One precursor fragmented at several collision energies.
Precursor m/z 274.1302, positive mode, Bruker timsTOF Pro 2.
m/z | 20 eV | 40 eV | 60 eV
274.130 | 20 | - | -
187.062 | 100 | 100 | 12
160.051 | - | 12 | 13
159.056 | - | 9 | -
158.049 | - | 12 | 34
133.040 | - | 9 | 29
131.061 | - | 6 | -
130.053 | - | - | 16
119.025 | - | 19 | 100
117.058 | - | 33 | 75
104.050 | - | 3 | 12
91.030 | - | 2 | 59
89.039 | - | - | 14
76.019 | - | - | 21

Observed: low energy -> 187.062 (C9H7N4O+) base peak; high energy -> 119.025 (C6H3N2O+) base peak.
Question: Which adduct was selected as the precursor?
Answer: [M+H]+
Question: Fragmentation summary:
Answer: 187.062 C9H7N4O+, 160.051 C8H6N3O+, 133.040 C7H5N2O+, 119.025 C6H3N2O+, 91.030 C5H3N2+, 76.019 C5H2N+
Question: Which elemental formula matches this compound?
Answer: C13H15N5O2
Question: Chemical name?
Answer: N-[6-(1H-pyrazol-1-yl)pyridin-3-yl]morpholine-4-carboxamide
Question: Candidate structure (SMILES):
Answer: O=C(Nc1ccc(-n2cccn2)nc1)N1CCOCC1
